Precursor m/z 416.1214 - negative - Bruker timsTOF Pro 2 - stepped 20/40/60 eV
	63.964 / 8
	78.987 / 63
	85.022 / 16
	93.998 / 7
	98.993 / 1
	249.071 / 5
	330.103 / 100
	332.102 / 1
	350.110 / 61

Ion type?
[M+HCOO]-
Candidate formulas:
C15H19F2N5O2S (+1.2 ppm), C18H24ClFNO2P (+4.0 ppm), C16H22ClN3O5 (-4.3 ppm), C10H17F4N9S (-8.6 ppm), C13H21N7O2S2 (+9.1 ppm); 99 CHNOPSFCl formulas within 10 ppm
Write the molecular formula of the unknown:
C15H19F2N5O2S
Which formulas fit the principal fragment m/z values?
350.110 C15H17FN5O2S-, 330.103 C15H16N5O2S-, 78.987 CH3O2S-
What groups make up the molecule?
aniline nitrogen, sulfonamide, benzene ring
Any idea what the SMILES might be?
CS(=O)(=O)N1CCc2c(cccc2NCc2ncnn2CC(F)F)C1
